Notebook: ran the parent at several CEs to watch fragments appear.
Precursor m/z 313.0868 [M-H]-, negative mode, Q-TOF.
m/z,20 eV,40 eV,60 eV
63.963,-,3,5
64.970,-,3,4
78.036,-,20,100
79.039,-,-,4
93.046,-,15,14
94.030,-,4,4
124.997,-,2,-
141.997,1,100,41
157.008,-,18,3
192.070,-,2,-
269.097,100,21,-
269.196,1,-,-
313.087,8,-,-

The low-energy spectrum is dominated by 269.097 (C12H17N2O3S-), the high-energy spectrum by 78.036 (C5H4N-).
Q: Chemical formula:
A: C13H18N2O5S
Q: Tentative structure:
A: CCC(NS(=O)(=O)c1ccc(C(=O)O)nc1)C1CCCO1
